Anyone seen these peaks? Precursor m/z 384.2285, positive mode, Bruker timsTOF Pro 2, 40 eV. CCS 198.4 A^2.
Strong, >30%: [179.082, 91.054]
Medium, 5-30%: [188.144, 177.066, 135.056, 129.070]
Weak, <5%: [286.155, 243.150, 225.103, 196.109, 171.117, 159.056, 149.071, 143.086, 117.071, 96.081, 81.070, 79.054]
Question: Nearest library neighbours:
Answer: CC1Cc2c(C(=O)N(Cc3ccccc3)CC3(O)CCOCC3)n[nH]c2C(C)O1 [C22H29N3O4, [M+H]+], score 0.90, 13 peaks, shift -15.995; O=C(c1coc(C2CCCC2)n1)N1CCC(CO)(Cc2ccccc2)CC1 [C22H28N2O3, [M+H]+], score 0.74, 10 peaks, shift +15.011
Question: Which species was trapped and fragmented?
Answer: [M+H]+
Question: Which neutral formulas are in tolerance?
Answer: C22H29N3O3 (+0.9 ppm), C12H30FN9O2S (-3.9 ppm), C17H35FNO5P (-6.4 ppm), C19H30F5NO (-9.2 ppm); 47 CHNOPSFCl formulas within 10 ppm
Question: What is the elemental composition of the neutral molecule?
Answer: C22H29N3O3
Question: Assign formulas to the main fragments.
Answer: 188.144 C13H18N+; 179.082 C9H11N2O2+; 177.066 C9H9N2O2+; 171.117 C13H15+; 135.056 C7H7N2O+; 96.081 C6H10N+; 91.054 C7H7+; 81.070 C6H9+
Question: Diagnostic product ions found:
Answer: 91.054 = benzyl/tropylium
Question: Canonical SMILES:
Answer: CC1Cc2c(C(=O)N(Cc3ccccc3)CC3(O)CCCC3)n[nH]c2C(C)O1
